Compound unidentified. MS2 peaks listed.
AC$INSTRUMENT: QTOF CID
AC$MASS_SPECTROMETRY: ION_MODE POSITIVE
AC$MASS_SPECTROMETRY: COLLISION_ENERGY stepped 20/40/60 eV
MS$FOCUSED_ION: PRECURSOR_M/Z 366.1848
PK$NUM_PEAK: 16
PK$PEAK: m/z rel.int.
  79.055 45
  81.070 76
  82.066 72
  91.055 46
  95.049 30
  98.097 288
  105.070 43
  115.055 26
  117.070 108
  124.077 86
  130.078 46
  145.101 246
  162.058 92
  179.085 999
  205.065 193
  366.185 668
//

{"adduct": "[M+H]+", "precursor_ion": "C18H28N3O3S+", "fragments": "162.058 C6H12NO2S+; 145.101 C11H13+; 124.077 C7H10NO+; 117.070 C9H9+; 98.097 C6H12N+", "diagnostic_ions": "91.055 = benzyl/tropylium", "formula": "C18H27N3O3S", "groups": "sulfonamide; urea; benzene ring; piperidine", "smiles": "NS(=O)(=O)CC1CCN(C(=O)NCC2CCCc3ccccc32)CC1"}
